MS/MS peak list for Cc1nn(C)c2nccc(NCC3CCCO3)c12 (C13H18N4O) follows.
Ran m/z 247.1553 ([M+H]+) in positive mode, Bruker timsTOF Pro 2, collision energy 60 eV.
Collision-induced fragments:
strong (>30%): 104.0497 119.0610 132.0560 146.0715 147.0792 187.0979
medium (5-30%): 77.0391 78.0340 92.0495 117.0450 118.0532 131.0607 147.0668 161.0838 163.0982 173.0815 174.1026 175.0990
Collision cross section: 156.2
